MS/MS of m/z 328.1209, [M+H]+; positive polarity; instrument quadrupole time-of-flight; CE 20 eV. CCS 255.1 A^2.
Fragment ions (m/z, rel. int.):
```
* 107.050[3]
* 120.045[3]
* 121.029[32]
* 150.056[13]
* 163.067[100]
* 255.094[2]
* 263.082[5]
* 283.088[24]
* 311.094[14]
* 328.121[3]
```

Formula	C16H14FN5O2
Name	2-{[1-(2-fluoro-5-methylphenyl)-1H-1,2,3,4-tetrazol-5-yl]methoxy}benzamide
Smiles	Cc1ccc(F)c(-n2nnnc2COc2ccccc2C(N)=O)c1
